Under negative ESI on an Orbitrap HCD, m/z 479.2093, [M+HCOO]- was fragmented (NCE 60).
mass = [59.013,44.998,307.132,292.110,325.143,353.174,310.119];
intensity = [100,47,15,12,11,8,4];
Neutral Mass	434.2105
Candidate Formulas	C16H33ClF2N4O5 (+0.8 ppm), C17H37ClF2N4S2 (-1.2 ppm), C24H31FO6 (+1.5 ppm), C17H34ClF3N4OS (+3.9 ppm), C15H36FN4O5PS (-3.9 ppm); 73 CHNOPSFCl formulas within 5 ppm
Formula	C24H31FO6
Diagnostic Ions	59.013 = acetate or sugar cross-ring ion
Rdbe	9
Class	Steroids and steroid derivatives / Pregnane steroids
Smiles	CC(=O)OCC(=O)C1(O)C(C)CC2C3CCC4=CC(=O)C=CC4(C)C3(F)C(O)CC21C
Name	Dexamethasone acetate
